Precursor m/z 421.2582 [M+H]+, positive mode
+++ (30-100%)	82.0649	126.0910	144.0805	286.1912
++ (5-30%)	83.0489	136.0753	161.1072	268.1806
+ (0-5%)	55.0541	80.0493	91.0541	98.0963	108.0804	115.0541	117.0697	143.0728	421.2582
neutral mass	420.2525
formula	C25H32N4O2
fragments	286.1912 C17H24N3O+, 268.1806 C17H22N3+, 161.1072 C10H13N2+, 144.0805 C10H10N+, 136.0753 C8H10NO+, 126.0910 C7H12NO+, 83.0489 C5H7O+, 82.0649 C5H8N+
smiles	Cc1[nH]c(C(=O)N2CCC(CC(=O)NCCc3c[nH]c4ccccc34)CC2)c(C)c1C
instrument	Orbitrap ID-X, MSn scans merged into one pseudo-MS2
collision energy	merged NCE 15/20/40/60
